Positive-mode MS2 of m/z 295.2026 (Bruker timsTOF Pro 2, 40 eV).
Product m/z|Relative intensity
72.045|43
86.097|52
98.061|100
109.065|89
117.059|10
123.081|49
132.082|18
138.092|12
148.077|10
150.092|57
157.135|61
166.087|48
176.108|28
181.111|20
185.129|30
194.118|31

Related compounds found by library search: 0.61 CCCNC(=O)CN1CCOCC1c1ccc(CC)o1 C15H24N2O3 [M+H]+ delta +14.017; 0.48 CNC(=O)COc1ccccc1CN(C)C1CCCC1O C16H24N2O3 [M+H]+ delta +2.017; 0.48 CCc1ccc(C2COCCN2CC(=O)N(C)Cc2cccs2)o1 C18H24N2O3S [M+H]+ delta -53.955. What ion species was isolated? [M+H]+. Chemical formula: C16H26N2O3. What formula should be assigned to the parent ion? C16H27N2O3+. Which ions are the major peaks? 157.135 C8H17N2O+, 150.092 C9H12NO+, 109.065 C7H9O+, 98.061 C5H8NO+, 86.097 C5H12N+. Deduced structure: CCc1ccc(C2COCCN2CC(=O)NCC(C)C)o1.
